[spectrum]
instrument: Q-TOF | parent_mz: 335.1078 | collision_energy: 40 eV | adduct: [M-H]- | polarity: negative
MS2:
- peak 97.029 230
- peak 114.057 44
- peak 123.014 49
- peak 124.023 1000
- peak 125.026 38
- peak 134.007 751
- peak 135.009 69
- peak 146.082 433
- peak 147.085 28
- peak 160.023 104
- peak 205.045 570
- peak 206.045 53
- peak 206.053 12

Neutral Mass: 336.1144
Precursor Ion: C16H19N2O4S-
Fragments: 205.045 C10H9N2OS-; 160.023 C9H6NS-; 146.082 C6H12NO3-; 134.007 C7H4NS-; 97.029 C5H5O2-
Formula: C16H20N2O4S
Smiles: COCC(C)(CC(=O)O)NC(=O)CCc1nc2ccccc2s1
Name: 3-[3-(1,3-benzothiazol-2-yl)propanamido]-4-methoxy-3-methylbutanoic acid
